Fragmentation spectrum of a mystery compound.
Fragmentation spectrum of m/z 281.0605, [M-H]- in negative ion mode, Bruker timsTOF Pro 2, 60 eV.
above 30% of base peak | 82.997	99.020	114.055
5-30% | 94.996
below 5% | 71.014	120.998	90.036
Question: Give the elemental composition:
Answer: C12H14N2O4S
Question: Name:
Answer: (1s,3s)-3-{2-[(thiophen-2-yl)formamido]acetamido}cyclobutane-1-carboxylic acid
Question: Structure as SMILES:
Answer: O=C(CNC(=O)c1cccs1)NC1CC(C(=O)O)C1
